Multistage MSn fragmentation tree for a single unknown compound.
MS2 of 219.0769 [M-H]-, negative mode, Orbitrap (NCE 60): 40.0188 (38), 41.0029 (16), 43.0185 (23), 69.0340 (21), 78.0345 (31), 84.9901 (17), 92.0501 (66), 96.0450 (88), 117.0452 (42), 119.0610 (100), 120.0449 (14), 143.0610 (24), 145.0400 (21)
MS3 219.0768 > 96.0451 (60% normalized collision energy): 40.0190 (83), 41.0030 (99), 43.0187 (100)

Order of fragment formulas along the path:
C11H11N2O3- -(C6H5NO2)-> C5H6NO-
{"formula": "C11H12N2O3", "smiles": "O=C(O)C1CCCN1C(=O)c1ccncc1"}
